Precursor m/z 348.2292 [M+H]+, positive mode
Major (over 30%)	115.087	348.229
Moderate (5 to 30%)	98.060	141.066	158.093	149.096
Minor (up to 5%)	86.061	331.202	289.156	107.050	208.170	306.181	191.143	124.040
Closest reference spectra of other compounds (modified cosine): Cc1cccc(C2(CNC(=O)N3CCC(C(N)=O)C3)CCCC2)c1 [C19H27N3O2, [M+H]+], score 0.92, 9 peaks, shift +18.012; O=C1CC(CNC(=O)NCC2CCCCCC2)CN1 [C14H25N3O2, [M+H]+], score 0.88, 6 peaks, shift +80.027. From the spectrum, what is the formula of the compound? C19H29N3O3. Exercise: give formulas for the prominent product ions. 158.093 C6H12N3O2+; 149.096 C10H13O+; 141.066 C6H9N2O2+; 115.087 C5H11N2O+; 98.060 C5H8NO+. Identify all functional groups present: amide; urea; benzene ring; pyrrolidine. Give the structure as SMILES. CC(CCc1ccc(OC(C)C)cc1)NC(=O)N1CCC(C(N)=O)C1. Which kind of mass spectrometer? Bruker timsTOF Pro 2. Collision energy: 20 eV. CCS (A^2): 183.1.
